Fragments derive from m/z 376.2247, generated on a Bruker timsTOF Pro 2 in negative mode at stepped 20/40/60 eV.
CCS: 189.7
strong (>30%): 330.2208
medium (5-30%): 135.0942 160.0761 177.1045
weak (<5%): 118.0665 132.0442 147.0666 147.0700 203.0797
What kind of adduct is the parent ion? [M+HCOO]-
neutral_monoisotopic_mass: 331.2260
Molecular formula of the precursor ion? C20H30N3O4-
Product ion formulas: 330.2208 C19H28N3O2-, 177.1045 C10H13N2O-, 160.0761 C10H10NO-
Fragment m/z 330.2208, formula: C19H28N3O2-
NEUTRAL_LOSSES: CH2O2 (formic acid from the adduct) to 330.2208
Empirical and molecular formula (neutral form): C19H29N3O2
How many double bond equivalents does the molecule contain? 7
Moieties: amide; urea; benzene ring
Which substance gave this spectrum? N-[4-(2-{[(3,5-dimethylcyclohexyl)carbamoyl]amino}ethyl)phenyl]acetamide
SMILES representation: N(C(=O)NCCc1ccc(NC(C)=O)cc1)C1CC(C)CC(C)C1
